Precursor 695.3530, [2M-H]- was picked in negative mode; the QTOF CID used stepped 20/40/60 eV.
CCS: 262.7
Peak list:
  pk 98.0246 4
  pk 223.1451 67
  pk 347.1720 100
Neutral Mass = 348.1798
Formula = C17H24N4O4
Smiles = n1(CC(=O)O)ccc(NC(=O)C2CC(=O)N(C3CCC(C)CC3)C2)n1
